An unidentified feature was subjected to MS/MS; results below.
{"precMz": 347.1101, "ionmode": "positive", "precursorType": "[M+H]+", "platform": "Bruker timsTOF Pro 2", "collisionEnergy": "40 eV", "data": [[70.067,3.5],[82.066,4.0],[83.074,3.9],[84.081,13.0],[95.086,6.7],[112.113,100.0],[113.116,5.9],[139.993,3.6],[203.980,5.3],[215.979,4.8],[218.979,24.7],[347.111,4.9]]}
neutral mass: 346.1021
precursor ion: C14H23N2O4S2+
fragments: 218.979 C7H7O4S2+; 203.980 C6H6NO3S2+; 112.113 C7H14N+; 95.086 C7H11+; 84.081 C5H10N+
diagnostic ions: 84.081 = tetrahydropyridinium (piperidine type)
formula: C14H22N2O4S2
rdbe: 5
groups: ester, methoxy, secondary amine, sulfonamide, piperidine, thiophene
smiles: COC(=O)c1scc(C)c1S(=O)(=O)NC(C)C1CCCNC1
